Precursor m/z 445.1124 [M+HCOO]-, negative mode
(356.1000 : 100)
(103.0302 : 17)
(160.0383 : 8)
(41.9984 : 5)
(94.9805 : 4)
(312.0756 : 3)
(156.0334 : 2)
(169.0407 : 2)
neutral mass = 400.1147
formula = C20H15F3N4O2
fragments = 356.1000 C19H13F3N3O-; 312.0756 C17H9F3N3-; 160.0383 C7H5F3N-; 103.0302 C6H3N2-; 41.9984 CNO-
diagnostic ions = 41.9984 = cyanate
class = Benzenoids > Benzene and substituted derivatives > Trifluoromethylbenzenes
smiles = CC(=O)C1=C(C)N(c2cccc(C(F)(F)F)c2)C(=O)NC1c1ccc(C#N)nc1
instrument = Orbitrap ID-X
collision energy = stepped or merged NCE 15/20/60
